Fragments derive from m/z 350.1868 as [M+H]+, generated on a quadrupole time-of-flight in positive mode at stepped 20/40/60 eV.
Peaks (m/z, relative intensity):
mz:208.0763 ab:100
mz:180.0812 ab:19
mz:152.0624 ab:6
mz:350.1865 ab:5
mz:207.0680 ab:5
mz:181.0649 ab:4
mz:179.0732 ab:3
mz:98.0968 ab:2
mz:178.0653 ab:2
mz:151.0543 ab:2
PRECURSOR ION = C21H24N3O2+
FRAGMENTS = 208.0763 C14H10NO+, 207.0680 C14H9NO+, 180.0812 C13H10N+
FORMULA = C21H23N3O2
RDBE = 12
SMILES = CCN(CC(=O)NC(c1cccnc1)c1cc2ccccc2o1)C1CC1
